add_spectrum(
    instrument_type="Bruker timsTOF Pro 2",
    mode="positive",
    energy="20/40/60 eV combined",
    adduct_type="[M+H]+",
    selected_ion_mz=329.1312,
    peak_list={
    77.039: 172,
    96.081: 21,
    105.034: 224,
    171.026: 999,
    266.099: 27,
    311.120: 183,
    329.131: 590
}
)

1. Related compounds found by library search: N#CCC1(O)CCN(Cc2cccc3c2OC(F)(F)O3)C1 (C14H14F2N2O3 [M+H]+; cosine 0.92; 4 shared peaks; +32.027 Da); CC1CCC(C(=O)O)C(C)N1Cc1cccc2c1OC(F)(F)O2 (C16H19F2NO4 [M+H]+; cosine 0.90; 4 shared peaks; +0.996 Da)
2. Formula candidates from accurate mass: C15H18F2N2O4 (+1.4 ppm), C18H20N2O2S (-1.9 ppm), C12H19F3N2O5 (-2.1 ppm), C11H23ClFN4O2P (+2.5 ppm); 59 CHNOPSFCl formulas within 10 ppm
3. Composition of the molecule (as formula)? C15H18F2N2O4
4. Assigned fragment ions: 311.120 C15H17F2N2O3+; 171.026 C8H5F2O2+; 105.034 C7H5O+; 77.039 C6H5+
5. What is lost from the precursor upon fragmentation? H2O (water) to 311.120
6. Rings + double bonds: 7
7. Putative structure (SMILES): NC(=O)CC1(O)CCCN(Cc2ccc3c(c2)OC(F)(F)O3)C1
